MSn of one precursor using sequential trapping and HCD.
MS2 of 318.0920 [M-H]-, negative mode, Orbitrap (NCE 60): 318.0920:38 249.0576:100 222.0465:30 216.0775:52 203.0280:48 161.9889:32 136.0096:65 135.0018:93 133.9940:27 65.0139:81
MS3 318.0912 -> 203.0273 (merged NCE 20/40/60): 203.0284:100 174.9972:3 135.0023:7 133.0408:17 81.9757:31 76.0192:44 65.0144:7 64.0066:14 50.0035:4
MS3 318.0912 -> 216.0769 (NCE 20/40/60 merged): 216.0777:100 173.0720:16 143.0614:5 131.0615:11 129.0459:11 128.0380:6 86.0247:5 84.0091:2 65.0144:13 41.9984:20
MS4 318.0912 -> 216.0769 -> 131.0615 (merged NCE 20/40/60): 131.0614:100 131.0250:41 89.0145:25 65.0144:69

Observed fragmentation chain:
C15H16N3O3S- -(C5H9NO2)-> C10H7N2OS-
Formula	C15H17N3O3S
Smiles	c1(NC(=O)C2CC2)sc(C(=O)N2CCOCC2)c(C)c1C#N
